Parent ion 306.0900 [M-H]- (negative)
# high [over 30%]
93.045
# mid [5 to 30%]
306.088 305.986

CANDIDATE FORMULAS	C16H18ClNO3 (-0.8 ppm), C11H19Cl2N5O (+2.0 ppm), C8H18N7O2PS (-2.5 ppm), C10H13N9OS (+2.9 ppm), C11H18ClF4NO2 (+3.4 ppm); 24 CHNOPSFCl formulas within 5 ppm
FORMULA	C16H18ClNO3
INSTRUMENT	Orbitrap ID-X
COLLISION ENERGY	NCE 30%
